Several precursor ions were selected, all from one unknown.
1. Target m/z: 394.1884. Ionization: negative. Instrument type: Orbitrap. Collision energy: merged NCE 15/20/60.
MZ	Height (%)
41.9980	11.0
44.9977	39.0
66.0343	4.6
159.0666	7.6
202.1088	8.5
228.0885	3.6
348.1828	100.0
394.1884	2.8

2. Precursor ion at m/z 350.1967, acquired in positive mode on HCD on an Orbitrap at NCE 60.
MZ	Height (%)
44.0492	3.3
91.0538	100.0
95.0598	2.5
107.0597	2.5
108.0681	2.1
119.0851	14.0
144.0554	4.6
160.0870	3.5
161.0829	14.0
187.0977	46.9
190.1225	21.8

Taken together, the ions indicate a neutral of 349.1902 from 394.1884 as [M+HCOO]-; 349.1894 from 350.1967 as [M+H]+.
- Best-fit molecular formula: C20H23N5O
- Assign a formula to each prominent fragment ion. from the [M+HCOO]- precursor, 348.1828 C20H22N5O-; 228.0885 C11H10N5O-; 202.1088 C10H12N5-; 66.0343 C4H4N-; 41.9980 CNO-
- Proposed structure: CCC(C(=O)NCCNc1ccc(-n2cccc2)nn1)c1ccccc1
